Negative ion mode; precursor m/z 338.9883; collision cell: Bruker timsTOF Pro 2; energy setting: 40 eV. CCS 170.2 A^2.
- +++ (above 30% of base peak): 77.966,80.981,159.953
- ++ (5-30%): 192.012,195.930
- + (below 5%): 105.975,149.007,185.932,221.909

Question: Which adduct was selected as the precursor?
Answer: [M-H]-
Question: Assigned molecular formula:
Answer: C10H13ClN2O5S2
Question: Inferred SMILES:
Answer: COC(=O)CCCNC(=O)c1cc(Cl)sc1S(N)(=O)=O
